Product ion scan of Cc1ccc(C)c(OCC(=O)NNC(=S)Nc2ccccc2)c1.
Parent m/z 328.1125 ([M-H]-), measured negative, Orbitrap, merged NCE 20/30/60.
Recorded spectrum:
m/e,Height,Annotation
41.9980,32,CNO-
117.0452,74,
121.0652,999,C8H9O-
148.0761,27,C9H10NO-
193.0973,186,C10H13N2O2-
294.1238,64,
328.1113,82,C17H18N3O2S-
